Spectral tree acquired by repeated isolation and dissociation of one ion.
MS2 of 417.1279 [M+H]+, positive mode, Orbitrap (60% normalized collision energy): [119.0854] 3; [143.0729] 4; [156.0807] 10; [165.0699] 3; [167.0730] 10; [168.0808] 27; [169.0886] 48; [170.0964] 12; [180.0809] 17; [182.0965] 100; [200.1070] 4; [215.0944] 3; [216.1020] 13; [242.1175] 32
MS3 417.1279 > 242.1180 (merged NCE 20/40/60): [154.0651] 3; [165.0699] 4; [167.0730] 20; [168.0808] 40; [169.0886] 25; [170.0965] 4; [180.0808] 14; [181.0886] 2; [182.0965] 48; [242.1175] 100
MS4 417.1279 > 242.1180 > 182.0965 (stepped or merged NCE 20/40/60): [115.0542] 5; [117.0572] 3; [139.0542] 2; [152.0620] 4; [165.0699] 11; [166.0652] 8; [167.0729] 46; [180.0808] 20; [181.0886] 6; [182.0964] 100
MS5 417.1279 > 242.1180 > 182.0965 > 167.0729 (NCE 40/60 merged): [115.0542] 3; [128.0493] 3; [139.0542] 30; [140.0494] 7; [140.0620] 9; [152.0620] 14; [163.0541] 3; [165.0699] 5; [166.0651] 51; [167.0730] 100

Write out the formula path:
C21H22FN2O4S+ -(C6H6FNO2S)-> C15H16NO2+ -(C2H4O2)-> C13H12N+ -(CH3)-> C12H9N+
Give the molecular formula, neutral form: C21H21FN2O4S
What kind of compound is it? Carbazoles
Connectivity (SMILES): O=C(O)CCn1c2c(c3ccccc31)CC(NS(=O)(=O)c1ccc(F)cc1)CC2
Compound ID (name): Ramatroban
